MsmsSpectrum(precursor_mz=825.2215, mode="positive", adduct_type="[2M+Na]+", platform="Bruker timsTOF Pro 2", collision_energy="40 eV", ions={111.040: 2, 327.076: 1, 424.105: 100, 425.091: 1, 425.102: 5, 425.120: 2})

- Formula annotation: C18H19N5O4S
- Main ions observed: 424.105 C18H19N5NaO4S+
- Which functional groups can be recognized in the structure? amide, aniline nitrogen, sulfonamide, benzene ring
- Report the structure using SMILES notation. Cc1ccc(S(=O)(=O)N(C)c2ccc(C(=O)NCc3n[nH]c(=O)[nH]3)cc2)cc1
